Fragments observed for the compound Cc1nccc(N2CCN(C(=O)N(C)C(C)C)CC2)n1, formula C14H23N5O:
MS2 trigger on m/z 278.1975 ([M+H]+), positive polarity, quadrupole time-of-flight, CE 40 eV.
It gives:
95.0609  23 C5H7N2+
100.0762  14 C5H10NO+
109.0764  29 C6H9N2+
110.0730  21 C5H8N3+
136.0875  100 C7H10N3+
169.1341  14 C9H17N2O+
179.1298  52 C9H15N4+
205.1095  50 C10H13N4O+
